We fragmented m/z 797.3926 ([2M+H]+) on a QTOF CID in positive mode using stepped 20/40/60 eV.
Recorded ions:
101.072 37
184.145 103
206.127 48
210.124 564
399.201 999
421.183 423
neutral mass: 398.1930
precursor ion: C38H51F6N8O4+
fragments: 184.145 C9H18N3O+, 101.072 C4H9N2O+
formula: C19H25F3N4O2
rdbe: 8
groups: urea, benzene ring, piperidine, trifluoromethyl
smiles: O=C(NCc1ccccc1CC(F)(F)F)N1CCC(N2CCCNC2=O)CC1
